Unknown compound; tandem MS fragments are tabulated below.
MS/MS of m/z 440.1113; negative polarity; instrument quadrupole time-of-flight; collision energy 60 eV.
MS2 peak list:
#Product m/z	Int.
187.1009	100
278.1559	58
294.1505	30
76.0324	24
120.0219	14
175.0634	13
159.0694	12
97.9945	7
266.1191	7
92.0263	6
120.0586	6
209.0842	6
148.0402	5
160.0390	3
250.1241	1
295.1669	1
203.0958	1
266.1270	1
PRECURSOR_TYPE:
[M-H]-
Which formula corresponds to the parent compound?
C22H23N3O3S2
What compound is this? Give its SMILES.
c1cc(S(=O)(=O)Nc2nccs2)ccc1C(=O)N(Cc1ccccc1)CC1CCC1
Which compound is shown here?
N-benzyl-N-(cyclobutylmethyl)-4-[(1,3-thiazol-2-yl)sulfamoyl]benzamide
